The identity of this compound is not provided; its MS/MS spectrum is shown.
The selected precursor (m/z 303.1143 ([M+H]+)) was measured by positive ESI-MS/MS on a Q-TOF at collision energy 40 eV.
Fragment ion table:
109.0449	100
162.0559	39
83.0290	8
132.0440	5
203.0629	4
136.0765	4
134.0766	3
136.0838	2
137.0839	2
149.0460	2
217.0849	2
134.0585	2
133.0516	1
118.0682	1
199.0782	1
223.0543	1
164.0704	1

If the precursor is [M+H]+, then M = 303.1143 - 1.0073 = 302.1070 Da.
formula_candidates=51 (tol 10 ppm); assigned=C16H15FN2O3; error=+1.2 ppm; rdbe=10
Observed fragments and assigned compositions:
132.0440 C8H6NO+, loss of C8H10FNO2
109.0449 C7H6F+, loss of C9H10N2O3; fluorobenzyl
Matched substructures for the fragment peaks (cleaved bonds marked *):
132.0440 *C(=O)NCc1ccc(*)cc1
109.0449 *Cc1ccc(F)cc1
Annotation: COc1ccc(NC(=O)C(=O)NCc2ccc(F)cc2)cc1, C16H15FN2O3
